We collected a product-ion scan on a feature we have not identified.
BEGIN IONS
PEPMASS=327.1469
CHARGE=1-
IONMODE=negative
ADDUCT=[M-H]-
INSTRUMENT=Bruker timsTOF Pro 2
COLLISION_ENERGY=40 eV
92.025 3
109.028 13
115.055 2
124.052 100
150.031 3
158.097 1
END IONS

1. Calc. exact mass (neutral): 328.1535
2. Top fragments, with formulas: 150.031 C6H4N3O2-; 124.052 C5H6N3O-; 109.028 C6H5O2-
3. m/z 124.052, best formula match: C5H6N3O-
4. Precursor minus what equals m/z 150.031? C11H15NO
5. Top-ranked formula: C17H20N4O3
6. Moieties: alcohol; methoxy; urea; benzene ring; pyrimidine
7. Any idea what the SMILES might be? COc1nccc(NC(=O)N(CCO)C2CCc3ccccc32)n1
